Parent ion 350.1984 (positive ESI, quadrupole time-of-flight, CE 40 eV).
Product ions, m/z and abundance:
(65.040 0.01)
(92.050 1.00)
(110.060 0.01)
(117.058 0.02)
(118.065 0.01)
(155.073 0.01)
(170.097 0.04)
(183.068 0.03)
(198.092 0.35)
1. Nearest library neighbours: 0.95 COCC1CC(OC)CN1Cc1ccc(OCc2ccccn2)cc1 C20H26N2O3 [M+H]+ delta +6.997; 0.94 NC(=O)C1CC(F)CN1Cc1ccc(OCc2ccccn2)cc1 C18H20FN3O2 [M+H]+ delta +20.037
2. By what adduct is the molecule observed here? [M+H]+
3. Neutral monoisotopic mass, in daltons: 349.1903
4. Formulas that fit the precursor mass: C14H28ClF4N3 (+1.0 ppm), C9H26ClF2N9O (-1.6 ppm), C20H23N5O (+2.5 ppm), C16H31NO5S (-3.4 ppm), C14H25F2N5O3 (-4.1 ppm); 27 CHNOPSFCl formulas within 10 ppm
5. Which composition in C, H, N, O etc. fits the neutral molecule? C20H23N5O
6. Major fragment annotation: 198.092 C13H12NO+, 170.097 C12H12N+, 92.050 C6H6N+
7. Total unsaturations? 12
8. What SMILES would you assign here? c1ccc(COc2ccc(CN3CCCC(n4cncn4)C3)cc2)nc1
